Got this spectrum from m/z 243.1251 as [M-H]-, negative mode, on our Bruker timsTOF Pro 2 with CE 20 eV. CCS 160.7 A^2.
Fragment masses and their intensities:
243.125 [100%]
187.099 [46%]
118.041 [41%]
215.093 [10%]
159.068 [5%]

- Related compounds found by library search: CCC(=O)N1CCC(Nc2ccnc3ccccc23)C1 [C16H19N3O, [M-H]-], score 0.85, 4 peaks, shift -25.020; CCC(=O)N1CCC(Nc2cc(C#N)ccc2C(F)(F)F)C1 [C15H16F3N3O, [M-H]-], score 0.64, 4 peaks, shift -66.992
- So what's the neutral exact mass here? 244.1324
- Formulas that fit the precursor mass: C13H16N4O (-0.1 ppm), C12H20O5 (+5.3 ppm), C12H21ClN2O (-7.6 ppm), C7H18F2N4O3 (-9.5 ppm); 9 CHNOPSFCl formulas within 10 ppm
- What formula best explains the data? C13H16N4O
- Assign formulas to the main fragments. 215.093 C11H11N4O-; 187.099 C10H11N4-; 159.068 C8H7N4-; 118.041 C6H4N3-
- Assigned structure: C(=O)(CC)N1CCC(Nc2ccc(C#N)nc2)C1
